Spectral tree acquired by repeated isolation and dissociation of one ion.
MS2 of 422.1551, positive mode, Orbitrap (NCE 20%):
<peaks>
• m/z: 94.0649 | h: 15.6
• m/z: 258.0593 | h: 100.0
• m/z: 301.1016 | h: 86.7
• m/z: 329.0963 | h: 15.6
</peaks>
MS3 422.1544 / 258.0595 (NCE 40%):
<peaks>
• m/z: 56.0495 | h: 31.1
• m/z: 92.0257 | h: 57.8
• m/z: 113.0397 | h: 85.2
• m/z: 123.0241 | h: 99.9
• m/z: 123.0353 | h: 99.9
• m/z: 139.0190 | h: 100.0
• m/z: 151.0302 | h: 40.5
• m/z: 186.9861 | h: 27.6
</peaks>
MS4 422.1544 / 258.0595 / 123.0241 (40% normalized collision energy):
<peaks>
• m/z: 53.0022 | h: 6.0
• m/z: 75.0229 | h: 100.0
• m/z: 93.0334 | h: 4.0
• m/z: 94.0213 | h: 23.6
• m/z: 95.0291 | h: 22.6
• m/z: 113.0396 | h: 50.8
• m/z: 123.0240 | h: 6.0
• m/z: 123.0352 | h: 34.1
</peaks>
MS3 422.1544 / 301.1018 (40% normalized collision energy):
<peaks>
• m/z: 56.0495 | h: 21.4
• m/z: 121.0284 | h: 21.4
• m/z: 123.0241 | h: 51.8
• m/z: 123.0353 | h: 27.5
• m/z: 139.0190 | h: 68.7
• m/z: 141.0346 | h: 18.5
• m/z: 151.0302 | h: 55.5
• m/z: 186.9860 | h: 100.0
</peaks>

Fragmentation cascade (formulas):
C20H25FN3O4S+, minus C9H12N2O gives C11H13FNO3S+, minus C4H9NO2S gives C7H4FO+
C20H25FN3O4S+, minus C7H7NO gives C13H18FN2O3S+
Adduct: [M+H]+
Formula: C20H24FN3O4S
Smiles: CCN(CC)S(=O)(=O)c1cc(C(=O)NC(C)C(=O)Nc2ccccc2)ccc1F
